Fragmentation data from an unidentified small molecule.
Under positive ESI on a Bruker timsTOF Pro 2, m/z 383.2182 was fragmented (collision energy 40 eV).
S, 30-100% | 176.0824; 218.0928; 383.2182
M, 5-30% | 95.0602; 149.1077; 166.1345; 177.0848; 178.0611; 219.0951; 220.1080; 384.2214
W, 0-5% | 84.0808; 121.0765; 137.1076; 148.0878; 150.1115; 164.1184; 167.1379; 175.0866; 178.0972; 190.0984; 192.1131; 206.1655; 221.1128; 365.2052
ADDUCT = [M+H]+
FORMULA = C20H26N6O2
SMILES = Cc1nc2cc(O)nn2c(C)c1CCC(=O)N1CCCC(c2cnn(C)c2)C1
